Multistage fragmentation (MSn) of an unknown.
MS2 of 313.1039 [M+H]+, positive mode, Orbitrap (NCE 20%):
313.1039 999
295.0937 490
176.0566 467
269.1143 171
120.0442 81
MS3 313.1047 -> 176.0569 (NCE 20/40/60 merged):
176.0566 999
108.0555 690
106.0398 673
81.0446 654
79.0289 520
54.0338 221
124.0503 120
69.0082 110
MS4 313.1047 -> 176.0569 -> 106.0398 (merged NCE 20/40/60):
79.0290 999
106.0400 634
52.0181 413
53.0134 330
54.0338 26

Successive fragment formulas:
C14H13N6O3+ -(C7H7NO2)-> C7H6N5O+
- Which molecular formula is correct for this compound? C14H12N6O3
- SMILES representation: n1cc(CNc2ccc(C(=O)O)cc2)nc2c(=O)nc(N)[nH]c12
